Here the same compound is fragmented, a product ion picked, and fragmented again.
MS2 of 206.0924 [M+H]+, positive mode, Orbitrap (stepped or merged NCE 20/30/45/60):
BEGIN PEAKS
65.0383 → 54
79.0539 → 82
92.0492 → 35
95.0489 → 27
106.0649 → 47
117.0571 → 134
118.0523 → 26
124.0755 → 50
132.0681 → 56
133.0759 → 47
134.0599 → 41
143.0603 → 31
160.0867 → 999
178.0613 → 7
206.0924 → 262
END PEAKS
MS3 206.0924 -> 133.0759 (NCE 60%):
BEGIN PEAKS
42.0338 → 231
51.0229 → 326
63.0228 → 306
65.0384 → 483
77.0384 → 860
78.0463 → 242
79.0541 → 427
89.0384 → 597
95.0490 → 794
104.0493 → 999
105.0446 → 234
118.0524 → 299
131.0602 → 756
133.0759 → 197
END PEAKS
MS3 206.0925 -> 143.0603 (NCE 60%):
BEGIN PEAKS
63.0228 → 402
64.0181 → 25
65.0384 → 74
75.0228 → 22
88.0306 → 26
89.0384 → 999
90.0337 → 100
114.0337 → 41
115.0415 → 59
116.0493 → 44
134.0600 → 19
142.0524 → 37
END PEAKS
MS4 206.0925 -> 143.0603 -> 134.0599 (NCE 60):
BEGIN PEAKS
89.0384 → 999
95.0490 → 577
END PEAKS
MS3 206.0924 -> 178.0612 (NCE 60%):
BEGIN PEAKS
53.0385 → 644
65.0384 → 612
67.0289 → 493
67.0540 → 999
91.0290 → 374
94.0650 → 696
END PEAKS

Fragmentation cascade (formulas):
C10H12N3O2+ -(CH5NO2)-> C9H7N2+
C10H12N3O2+ -(C2H4)-> C8H8N3O2+
{"formula": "C10H11N3O2", "smiles": "Cc1cnc2c(c1)c(C)nn2CC(=O)O"}
